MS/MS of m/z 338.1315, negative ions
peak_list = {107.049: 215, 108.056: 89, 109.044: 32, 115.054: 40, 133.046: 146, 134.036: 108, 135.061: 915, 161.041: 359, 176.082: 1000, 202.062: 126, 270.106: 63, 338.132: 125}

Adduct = [M-H]-
Neutral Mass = 339.1383
Candidate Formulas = C19H18FN3O2 (+1.4 ppm), C11H22F5N3OS (-4.7 ppm), C10H21F4N3O5 (-8.7 ppm); 48 CHNOPSFCl formulas within 10 ppm
Formula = C19H18FN3O2
Fragments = 270.106 C15H13FN3O-; 202.062 C10H8N3O2-; 176.082 C9H10N3O-; 161.041 C10H6FO-; 135.061 C9H8F-; 134.036 C6H4N3O-; 133.046 C9H6F-; 108.056 C5H6N3-
Smiles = O=C(Nc1ccc(NC(=O)C2CC2c2cccc(F)c2)cn1)C1CC1
Instrument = Bruker timsTOF Pro 2
Collision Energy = 40 eV
Ccs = 193.5
